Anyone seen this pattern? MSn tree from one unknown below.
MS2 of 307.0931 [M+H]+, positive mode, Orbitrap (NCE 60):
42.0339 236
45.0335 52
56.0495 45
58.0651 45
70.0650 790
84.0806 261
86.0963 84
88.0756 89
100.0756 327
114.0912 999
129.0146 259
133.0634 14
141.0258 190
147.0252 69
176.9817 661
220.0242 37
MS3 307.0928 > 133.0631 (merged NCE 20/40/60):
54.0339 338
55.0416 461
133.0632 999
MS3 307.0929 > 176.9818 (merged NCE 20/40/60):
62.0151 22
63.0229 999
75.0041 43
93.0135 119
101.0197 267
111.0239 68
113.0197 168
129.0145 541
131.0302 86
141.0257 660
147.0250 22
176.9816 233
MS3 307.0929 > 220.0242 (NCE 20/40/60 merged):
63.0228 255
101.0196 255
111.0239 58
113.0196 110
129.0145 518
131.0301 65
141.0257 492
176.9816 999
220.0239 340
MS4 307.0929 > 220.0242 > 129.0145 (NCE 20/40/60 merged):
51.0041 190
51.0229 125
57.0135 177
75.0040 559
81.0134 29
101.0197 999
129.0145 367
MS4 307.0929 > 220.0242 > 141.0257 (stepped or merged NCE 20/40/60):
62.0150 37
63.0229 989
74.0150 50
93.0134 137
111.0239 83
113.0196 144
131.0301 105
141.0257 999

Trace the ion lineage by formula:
C12H17F2N2O3S+ -(C6H14N2O)-> C6H3F2O2S+
C12H17F2N2O3S+ -(C4H9NO)-> C8H8F2NO2S+
{"formula": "C12H16F2N2O3S", "smiles": "O=S(=O)(NCCN1CCOCC1)c1c(F)cccc1F", "name": "2,6-difluoro-N-[2-(4-morpholinyl)ethyl]benzenesulfonamide"}
